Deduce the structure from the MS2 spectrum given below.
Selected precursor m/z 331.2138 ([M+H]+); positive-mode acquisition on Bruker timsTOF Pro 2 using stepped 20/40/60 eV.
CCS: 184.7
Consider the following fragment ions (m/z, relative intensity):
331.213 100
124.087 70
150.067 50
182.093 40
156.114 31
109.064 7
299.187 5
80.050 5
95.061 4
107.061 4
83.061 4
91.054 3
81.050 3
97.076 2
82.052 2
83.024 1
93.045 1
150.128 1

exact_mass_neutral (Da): 330.2056. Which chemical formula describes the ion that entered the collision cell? C18H27N4O2+. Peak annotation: 299.187 C17H23N4O+, 182.093 C8H12N3O2+, 156.114 C7H14N3O+, 150.067 C7H8N3O+, 124.087 C6H10N3+. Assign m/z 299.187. C17H23N4O+. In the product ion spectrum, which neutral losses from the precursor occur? CH4O (methanol) to 299.187. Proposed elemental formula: C18H26N4O2. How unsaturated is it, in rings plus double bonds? 8. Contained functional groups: methoxy; urea; benzene ring; pyrazole. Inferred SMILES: COCCc1cc(NC(=O)NCC(C)(C)c2ccccc2)n(C)n1.
